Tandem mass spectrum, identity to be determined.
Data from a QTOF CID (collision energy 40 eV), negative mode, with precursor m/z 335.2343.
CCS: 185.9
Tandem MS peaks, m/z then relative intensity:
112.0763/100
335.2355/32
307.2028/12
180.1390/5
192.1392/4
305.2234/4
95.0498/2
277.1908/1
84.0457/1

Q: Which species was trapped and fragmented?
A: [M-H]-
Q: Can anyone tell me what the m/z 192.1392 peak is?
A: C12H18NO-
Q: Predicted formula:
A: C19H32N2O3
Q: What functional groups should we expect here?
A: amide
Q: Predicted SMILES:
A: CC1(C(=O)NCC2(CNC(=O)C3(C)CCC3)CCOCC2)CCC1
